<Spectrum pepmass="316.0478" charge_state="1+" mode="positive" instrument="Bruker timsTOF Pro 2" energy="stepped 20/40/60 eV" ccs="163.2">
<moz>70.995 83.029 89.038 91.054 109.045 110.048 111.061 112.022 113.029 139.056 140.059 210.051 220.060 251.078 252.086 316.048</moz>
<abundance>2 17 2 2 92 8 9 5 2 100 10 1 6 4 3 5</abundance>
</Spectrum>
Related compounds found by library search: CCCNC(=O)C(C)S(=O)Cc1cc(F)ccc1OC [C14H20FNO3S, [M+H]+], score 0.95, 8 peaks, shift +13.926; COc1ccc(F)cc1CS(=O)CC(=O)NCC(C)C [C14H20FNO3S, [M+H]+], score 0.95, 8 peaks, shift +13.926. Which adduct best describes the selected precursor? [M+H]+. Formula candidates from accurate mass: C13H12ClF2N3S (-1.0 ppm), C10H15F2NO4S2 (-1.7 ppm), C13H14FNO3S2 (+1.9 ppm), C16H5F4N3 (-4.6 ppm), C8H6F5N5O3 (+4.6 ppm); 69 CHNOPSFCl formulas within 10 ppm. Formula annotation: C13H14FNO3S2. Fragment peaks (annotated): 139.056 C8H8FO+, 109.045 C7H6F+, 83.029 C5H4F+. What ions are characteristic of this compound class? 109.045 = fluorobenzyl; 91.054 = benzyl/tropylium. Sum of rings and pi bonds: 7. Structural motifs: sulfone; methoxy; benzene ring; thiazole; aryl fluoride. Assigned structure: c1(C)nc(CS(=O)(=O)Cc2cc(F)ccc2OC)cs1.
